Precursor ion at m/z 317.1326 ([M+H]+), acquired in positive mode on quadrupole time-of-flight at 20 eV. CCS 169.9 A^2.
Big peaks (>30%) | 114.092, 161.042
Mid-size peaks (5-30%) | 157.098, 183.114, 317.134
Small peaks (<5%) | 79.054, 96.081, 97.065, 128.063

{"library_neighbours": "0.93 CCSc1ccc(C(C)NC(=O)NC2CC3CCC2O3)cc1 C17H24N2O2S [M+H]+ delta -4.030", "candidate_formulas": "C13H23ClF2O4 (+0.1 ppm), C17H20N2O2S (+2.5 ppm), C13H26ClFO3S (-7.0 ppm), C10H17FN8OS (+7.3 ppm), C10H21FN2O8 (-9.1 ppm); 53 CHNOPSFCl formulas within 10 ppm", "formula": "C17H20N2O2S", "groups": "urea, benzene ring, thiophene", "smiles": "CC(NC(=O)NC1CC2CCC1O2)c1csc2ccccc12"}
